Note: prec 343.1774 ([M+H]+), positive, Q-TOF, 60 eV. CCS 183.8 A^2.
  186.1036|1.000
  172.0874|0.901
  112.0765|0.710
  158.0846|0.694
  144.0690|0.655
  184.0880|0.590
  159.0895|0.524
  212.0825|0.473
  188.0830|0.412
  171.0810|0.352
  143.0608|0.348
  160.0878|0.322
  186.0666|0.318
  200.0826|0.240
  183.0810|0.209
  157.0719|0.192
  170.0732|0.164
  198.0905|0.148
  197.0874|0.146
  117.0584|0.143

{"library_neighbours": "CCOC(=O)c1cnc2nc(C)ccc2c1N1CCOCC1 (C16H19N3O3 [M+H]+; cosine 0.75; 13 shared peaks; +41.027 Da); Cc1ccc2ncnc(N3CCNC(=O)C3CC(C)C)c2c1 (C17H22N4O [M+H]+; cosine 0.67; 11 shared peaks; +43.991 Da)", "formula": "C18H22N4O3", "smiles": "CCOC(=O)c1cnc2nc(C)ccc2c1N1CCN(C(C)=O)CC1"}
